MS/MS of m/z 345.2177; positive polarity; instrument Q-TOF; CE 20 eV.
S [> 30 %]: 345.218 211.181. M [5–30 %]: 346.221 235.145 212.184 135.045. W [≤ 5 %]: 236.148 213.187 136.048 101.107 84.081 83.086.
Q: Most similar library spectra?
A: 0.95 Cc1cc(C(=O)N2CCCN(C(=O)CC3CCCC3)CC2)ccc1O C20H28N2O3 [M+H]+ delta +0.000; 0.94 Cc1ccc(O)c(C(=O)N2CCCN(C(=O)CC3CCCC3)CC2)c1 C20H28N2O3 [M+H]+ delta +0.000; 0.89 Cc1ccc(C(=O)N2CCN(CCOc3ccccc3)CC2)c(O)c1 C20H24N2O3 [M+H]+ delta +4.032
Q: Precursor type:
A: [M+H]+
Q: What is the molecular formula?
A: C20H28N2O3
Q: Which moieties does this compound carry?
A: amide, phenol, benzene ring, piperidine
Q: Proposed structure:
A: Cc1ccc(O)c(C(=O)N2CCC(NC(=O)C3CCCCC3)CC2)c1
